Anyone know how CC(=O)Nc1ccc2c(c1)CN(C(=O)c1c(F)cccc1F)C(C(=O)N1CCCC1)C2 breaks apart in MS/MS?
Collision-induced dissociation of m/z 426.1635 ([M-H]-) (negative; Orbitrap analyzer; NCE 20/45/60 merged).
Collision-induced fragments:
41.9979,15.3;93.0136,20.5;113.0199,43.8;118.0651,30.9;149.0270,24.0;160.0754,100.0;187.0869,14.0;246.0791,31.3;293.0730,12.7;307.0866,18.2;426.1613,92.7
